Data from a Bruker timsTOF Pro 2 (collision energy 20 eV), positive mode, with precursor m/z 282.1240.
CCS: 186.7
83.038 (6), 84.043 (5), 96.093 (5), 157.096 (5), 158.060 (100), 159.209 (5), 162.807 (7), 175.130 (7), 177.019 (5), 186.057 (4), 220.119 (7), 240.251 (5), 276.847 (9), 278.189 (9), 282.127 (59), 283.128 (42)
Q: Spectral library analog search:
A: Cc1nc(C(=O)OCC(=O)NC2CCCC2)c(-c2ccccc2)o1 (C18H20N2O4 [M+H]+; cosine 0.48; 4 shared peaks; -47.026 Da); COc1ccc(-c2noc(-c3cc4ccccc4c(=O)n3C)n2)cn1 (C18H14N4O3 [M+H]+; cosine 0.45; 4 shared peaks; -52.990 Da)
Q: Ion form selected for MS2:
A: [M+H]+
Q: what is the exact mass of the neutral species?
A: 281.1164
Q: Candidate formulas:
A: C16H15N3O2 (+1.1 ppm), C9H15N9S (-1.4 ppm), C9H12FN9O (+6.5 ppm), C14H14F3N3 (+9.8 ppm); 23 CHNOPSFCl formulas within 10 ppm
Q: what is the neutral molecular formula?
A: C16H15N3O2
Q: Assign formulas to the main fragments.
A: 186.057 C11H8NO2+, 158.060 C10H8NO+
Q: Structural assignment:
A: OCc1ccncc1NCc1ccc(-c2cccnc2)o1
